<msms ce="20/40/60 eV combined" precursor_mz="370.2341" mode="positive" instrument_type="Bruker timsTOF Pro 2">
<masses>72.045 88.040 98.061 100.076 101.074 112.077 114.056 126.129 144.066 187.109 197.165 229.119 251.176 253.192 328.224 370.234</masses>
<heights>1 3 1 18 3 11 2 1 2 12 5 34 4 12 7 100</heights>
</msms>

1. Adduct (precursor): [M+H]+
2. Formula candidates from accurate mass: C24H29F2N (0.0 ppm), C18H31N3O5 (+1.2 ppm), C21H36ClNS (+3.0 ppm); 37 CHNOPSFCl formulas within 10 ppm
3. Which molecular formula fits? C18H31N3O5
4. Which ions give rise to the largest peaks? 328.224 C16H30N3O4+; 253.192 C14H25N2O2+; 251.176 C14H23N2O2+; 229.119 C10H17N2O4+; 197.165 C11H21N2O+; 187.109 C8H15N2O3+; 112.077 C6H10NO+; 100.076 C5H10NO+
5. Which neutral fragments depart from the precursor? C2H2O (ketene) to 328.224
6. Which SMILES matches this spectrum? CC(=O)N(CC(=O)O)CC1CN(CC(=O)NC2CCC(C)CC2)CCO1
